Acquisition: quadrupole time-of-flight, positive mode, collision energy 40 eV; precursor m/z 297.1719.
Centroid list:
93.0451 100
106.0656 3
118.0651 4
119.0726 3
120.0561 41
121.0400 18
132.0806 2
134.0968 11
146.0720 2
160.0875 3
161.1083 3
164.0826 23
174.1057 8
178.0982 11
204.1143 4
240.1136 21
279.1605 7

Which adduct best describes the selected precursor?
[M+H]+
Candidate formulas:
C17H20N4O (+3.1 ppm), C13H25FO6 (+3.7 ppm), C12H26FN2O3P (-6.4 ppm), C12H20F4N4 (+7.5 ppm), C15H30Cl2O (-9.3 ppm); 20 CHNOPSFCl formulas within 10 ppm
Empirical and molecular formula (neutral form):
C17H20N4O
Give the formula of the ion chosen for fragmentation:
C17H21N4O+
Which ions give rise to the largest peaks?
164.0826 C8H10N3O+, 120.0561 C6H6N3+, 93.0451 C5H5N2+
What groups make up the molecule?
amide; aniline nitrogen; benzene ring; pyridine; piperazine
Tentative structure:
CC1CN(c2ccccc2)CCN1C(=O)c1cc(N)ccn1
Compound:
2-(2-methyl-4-phenylpiperazine-1-carbonyl)pyridin-4-amine
